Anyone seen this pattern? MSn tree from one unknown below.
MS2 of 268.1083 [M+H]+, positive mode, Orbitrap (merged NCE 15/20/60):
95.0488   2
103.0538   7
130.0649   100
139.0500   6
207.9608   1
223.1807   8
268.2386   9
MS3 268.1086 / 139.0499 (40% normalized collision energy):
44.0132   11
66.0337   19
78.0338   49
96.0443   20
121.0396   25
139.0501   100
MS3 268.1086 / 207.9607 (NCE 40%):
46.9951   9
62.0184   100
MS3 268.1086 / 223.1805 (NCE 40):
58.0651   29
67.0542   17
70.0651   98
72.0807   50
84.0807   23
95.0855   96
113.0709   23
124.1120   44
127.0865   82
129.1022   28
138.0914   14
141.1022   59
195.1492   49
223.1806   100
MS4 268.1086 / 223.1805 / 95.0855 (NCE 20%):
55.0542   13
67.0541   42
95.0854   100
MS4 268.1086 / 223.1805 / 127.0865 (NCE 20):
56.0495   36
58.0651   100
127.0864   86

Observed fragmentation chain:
C15H14N3O2+, minus C9H7N gives C6H7N2O2+
Top-ranked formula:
C15H13N3O2
Suggested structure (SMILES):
c1(C(=O)NCc2cc3ccccc3[nH]2)cc[nH]c(=O)c1
